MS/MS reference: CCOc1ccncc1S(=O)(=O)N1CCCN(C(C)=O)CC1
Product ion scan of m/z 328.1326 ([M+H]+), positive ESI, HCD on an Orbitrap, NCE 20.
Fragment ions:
strong (>30%): 258.091 [C10H16N3O3S+] 300.102 [C12H18N3O4S+] 328.133 [C14H22N3O4S+]
medium (5-30%): 286.122 [C12H20N3O3S+]
